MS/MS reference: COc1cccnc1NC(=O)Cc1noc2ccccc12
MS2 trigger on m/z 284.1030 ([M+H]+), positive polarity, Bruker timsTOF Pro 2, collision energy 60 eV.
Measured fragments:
{"peaks": {"77.0399": [24, "C6H5+"],"78.0357": [15, "C5H4N+"],"82.0538": [19, "C4H6N2+"],"83.0376": 2,"102.0350": [9, "C7H4N+"],"104.0507": [15, "C7H6N+"],"105.0342": 6,"110.0484": [100, "C5H6N2O+"],"125.0720": [17, "C6H9N2O+"],"130.0404": 2,"132.0449": [8, "C8H6NO+"],"133.0289": 3,"136.0273": [3, "C6H4N2O2+"]}}
